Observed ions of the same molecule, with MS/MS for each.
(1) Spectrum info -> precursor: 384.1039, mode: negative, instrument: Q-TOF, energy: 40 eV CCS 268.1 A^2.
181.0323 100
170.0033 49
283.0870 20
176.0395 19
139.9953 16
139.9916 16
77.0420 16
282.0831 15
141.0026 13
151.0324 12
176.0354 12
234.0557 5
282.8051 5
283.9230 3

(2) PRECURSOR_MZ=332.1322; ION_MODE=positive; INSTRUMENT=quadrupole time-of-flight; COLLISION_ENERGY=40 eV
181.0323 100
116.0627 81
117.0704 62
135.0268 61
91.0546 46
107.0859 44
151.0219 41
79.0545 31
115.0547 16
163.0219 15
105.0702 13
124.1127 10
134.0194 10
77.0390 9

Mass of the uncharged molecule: 349.1345 from 384.1039 as [M+Cl]-; 349.1355 from 332.1322 as [M+H-H2O]+.
formula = C18H23NO4S
fragments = from the [M+H-H2O]+ precursor, 181.0323 C9H9O2S+; 135.0268 C8H7S+; 117.0704 C9H9+; 116.0627 C9H8+; 91.0546 C7H7+
smiles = O=C(NCC1(C2(O)CCC2)CC1)C1CCS(=O)(=O)c2ccccc21
